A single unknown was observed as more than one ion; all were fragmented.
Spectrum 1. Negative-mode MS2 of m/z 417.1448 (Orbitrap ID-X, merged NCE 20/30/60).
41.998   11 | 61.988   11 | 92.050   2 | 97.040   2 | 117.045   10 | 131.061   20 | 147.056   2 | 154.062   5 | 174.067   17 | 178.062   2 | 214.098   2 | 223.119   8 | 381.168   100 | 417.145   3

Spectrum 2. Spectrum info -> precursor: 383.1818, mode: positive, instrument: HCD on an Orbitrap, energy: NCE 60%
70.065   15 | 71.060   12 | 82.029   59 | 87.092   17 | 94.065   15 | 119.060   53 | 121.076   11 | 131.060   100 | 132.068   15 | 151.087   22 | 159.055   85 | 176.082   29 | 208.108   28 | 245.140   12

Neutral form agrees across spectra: 382.1754 from 417.1448 as [M+Cl]-, 382.1745 from 383.1818 as [M+H]+.
Q: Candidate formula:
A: C19H22N6O3
Q: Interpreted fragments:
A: from the [M+H]+ precursor, 176.082 C9H10N3O+; 159.055 C9H7N2O+; 131.060 C8H7N2+; 119.060 C7H7N2+; 82.029 C4H4NO+
Q: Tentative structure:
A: Cn1c(N2CCC(NC(=O)Cn3cnc4ccccc43)C2)cc(=O)n(C)c1=O
